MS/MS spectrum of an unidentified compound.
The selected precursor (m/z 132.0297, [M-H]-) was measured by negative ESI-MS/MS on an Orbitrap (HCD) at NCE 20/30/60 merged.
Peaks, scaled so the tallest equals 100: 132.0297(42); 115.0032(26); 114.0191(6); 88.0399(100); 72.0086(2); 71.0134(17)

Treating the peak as [M-H]- leaves a neutral of 132.0297 + 1.0073 = 133.0370 Da.
Result: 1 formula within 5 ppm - C4H7NO4, -4.0 ppm, RDBE 2.
Fragment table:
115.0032 C4H3O4-, loss of ammonia (H3N)
114.0191 C4H4NO3-, loss of water (H2O)
88.0399 C3H6NO2-, loss of carbon dioxide (CO2)
71.0134 C3H3O2-, loss of CH3NO2
Structural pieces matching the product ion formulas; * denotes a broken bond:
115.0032 *C(CC(=O)O)C(=O)O
Which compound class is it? Amino acids, peptides, and analogues
Known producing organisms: Caenorhabditis elegans, Homo sapiens, Escherichia coli and others
Formula C4H7NO4 - structure C(=O)(O)C(N)CC(=O)O.
